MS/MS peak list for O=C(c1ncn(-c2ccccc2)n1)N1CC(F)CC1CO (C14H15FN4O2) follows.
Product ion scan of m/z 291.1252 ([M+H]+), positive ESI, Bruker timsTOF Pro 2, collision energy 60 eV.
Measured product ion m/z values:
strong (>30%): 77.038 [C6H5+] 117.045 172.052 90.034 [C3H5FNO+]
medium (5-30%): 117.043 92.052 65.039 82.064 [C5H8N+] 221.076 172.044 118.053 75.020
Collision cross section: 164.5
